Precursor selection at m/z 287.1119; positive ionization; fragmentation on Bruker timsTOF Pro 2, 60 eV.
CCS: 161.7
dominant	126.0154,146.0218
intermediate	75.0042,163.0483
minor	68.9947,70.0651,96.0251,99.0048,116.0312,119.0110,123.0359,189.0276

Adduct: [M+H]+
Formula: C12H13F3N4O
Groups: nitrile; urea; pyridine; trifluoromethyl
Smiles: CC(C)(C#N)CNC(=O)Nc1cc(C(F)(F)F)ccn1
